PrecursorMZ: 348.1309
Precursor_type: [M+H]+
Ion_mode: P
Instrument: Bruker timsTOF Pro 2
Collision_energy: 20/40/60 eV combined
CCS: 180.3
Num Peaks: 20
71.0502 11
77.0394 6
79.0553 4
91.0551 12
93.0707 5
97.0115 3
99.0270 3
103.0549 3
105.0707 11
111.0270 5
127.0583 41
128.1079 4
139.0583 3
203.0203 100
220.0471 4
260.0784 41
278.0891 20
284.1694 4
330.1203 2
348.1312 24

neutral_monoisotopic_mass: 347.1225
Which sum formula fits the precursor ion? C15H26NO4S2+
Peak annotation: 278.0891 C11H20NO3S2+; 260.0784 C11H18NO2S2+; 203.0203 C8H11O2S2+; 128.1079 C7H14NO+; 127.0583 C7H11S+; 93.0707 C7H9+; 79.0553 C6H7+; 71.0502 C4H7O+
Looking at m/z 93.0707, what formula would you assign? C7H9+
What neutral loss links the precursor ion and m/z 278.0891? C4H6O
Formula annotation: C15H25NO4S2
Q: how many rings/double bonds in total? 4
Functional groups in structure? sulfonamide; thiophene
Propose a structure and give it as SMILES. CC(COC1CCOC1)NS(=O)(=O)c1ccc(C(C)(C)C)s1
